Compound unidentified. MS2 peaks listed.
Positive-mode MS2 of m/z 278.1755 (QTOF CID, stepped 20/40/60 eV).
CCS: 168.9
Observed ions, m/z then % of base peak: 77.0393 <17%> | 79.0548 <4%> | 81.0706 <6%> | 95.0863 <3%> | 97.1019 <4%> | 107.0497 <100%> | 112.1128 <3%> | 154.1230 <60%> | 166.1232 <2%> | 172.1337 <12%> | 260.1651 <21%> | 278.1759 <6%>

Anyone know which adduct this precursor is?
[M+H]+
Neutral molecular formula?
C16H23NO3
Suggested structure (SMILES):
CN(Cc1ccc(O)cc1)C(=O)CC1CCCCC1O
